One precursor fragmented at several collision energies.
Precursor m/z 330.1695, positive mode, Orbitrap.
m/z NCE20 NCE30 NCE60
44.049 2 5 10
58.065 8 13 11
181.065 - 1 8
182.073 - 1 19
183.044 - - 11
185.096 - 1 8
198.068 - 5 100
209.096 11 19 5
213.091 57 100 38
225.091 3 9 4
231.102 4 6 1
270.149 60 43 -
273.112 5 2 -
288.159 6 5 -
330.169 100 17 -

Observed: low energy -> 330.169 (C19H24NO4+) base peak; high energy -> 198.068 (C13H10O2+) base peak.
- Adduct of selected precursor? [M+H]+
- Top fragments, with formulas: 270.149 C17H20NO2+; 213.091 C14H13O2+; 209.096 C15H13O+; 198.068 C13H10O2+; 183.044 C12H7O2+; 182.073 C13H10O+; 58.065 C3H8N+
- Neutral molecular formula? C19H23NO4
- Canonical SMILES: COc1ccc2c3c1OC1CC(OC(C)=O)C=CC31CCN(C)C2
- Give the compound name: O-Acetylgalanthamine
- Most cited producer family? Amaryllidaceae
